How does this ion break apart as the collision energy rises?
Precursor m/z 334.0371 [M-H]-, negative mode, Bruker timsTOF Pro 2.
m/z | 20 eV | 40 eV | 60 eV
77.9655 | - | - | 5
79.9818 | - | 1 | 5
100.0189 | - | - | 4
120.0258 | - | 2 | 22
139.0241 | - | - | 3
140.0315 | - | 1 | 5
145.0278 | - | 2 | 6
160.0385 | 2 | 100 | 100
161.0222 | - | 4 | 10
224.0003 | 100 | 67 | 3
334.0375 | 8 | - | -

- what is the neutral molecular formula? C13H12F3NO4S
- Resolved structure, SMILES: S(=O)(=O)(NC1C=CC(C(=O)O)C1)c1cccc(C(F)(F)F)c1
